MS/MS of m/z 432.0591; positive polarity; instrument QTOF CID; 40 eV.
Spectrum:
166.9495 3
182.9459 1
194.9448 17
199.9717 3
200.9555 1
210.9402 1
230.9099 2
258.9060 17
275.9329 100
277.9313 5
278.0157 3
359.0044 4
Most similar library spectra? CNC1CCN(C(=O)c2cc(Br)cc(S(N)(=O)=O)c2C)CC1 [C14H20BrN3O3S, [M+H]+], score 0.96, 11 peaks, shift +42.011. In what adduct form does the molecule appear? [M+H]+. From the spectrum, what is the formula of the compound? C16H22BrN3O4S. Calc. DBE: 7. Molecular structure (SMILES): CCNC(=O)C1CCN(C(=O)c2cc(Br)cc(S(N)(=O)=O)c2C)CC1.
